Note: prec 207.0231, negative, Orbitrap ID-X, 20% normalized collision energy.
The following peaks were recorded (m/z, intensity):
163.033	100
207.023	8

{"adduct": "[M-H]-", "formula": "C9H8N2O2S", "smiles": "O=C(O)c1c(C2CC2)nc2sccn12", "name": "6-cyclopropylimidazo[2,1-b][1,3]thiazole-5-carboxylic acid"}
